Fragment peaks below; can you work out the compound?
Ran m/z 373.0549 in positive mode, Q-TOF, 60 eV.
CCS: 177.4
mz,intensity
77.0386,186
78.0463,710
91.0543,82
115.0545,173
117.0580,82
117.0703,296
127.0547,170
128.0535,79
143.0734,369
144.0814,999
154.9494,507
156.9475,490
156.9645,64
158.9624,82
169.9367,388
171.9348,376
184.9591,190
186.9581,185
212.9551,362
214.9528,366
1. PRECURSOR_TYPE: [M+H]+
2. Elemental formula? C18H17BrN2O2
3. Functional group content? amide; methoxy; benzene ring; indole; aryl bromide
4. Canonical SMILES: COc1ccc(C(=O)NCCc2c[nH]c3ccccc23)cc1Br
